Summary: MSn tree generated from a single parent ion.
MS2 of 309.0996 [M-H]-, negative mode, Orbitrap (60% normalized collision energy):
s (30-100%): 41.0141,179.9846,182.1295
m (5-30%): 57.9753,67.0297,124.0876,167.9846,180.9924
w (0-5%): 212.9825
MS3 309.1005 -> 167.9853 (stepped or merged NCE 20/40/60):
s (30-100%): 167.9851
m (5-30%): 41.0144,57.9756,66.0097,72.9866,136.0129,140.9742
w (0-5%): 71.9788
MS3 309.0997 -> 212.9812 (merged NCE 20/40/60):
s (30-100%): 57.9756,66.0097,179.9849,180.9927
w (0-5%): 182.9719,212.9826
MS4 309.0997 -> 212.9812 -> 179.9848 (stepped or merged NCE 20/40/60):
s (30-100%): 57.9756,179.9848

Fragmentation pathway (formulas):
C11H16F3N4OS- -(C8H15NO)-> C3HF3N3S-
Formula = C11H17F3N4OS
Smiles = CC1(C)CN(CCNc2nc(C(F)(F)F)ns2)CCO1
